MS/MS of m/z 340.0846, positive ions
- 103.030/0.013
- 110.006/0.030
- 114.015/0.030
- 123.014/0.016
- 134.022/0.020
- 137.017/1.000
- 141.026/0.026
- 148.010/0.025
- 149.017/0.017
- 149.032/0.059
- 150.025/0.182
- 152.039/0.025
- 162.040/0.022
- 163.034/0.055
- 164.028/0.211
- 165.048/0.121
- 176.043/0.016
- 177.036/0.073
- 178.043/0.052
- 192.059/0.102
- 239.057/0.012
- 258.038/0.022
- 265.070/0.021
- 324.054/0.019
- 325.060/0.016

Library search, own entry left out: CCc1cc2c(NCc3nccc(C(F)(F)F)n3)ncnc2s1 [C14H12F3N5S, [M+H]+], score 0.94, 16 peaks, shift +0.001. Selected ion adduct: [M+H]+. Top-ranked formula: C14H12F3N5S. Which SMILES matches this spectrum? CCc1cc2c(NCc3ncc(C(F)(F)F)cn3)ncnc2s1. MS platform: Bruker timsTOF Pro 2. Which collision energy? 60 eV. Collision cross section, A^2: 177.1.
